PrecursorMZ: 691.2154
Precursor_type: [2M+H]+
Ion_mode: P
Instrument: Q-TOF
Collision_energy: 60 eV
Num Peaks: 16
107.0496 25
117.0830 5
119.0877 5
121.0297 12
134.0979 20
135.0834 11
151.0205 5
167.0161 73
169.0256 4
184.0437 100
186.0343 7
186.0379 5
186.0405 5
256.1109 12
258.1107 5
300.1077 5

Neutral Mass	345.1035
Formula	C18H19NO4S
Precursor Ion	C36H39N2O8S2+
Fragments	184.0437 C8H10NO2S+; 167.0161 C8H7O2S+; 151.0205 C8H7OS+; 134.0979 C9H12N+; 107.0496 C7H7O+
Groups	carboxylic acid; amide; benzene ring
Smiles	CCC(NC(=O)c1ccc(S(C)=O)cc1)(C(=O)O)c1ccccc1
Name	2-[(4-methanesulfinylphenyl)formamido]-2-phenylbutanoic acid
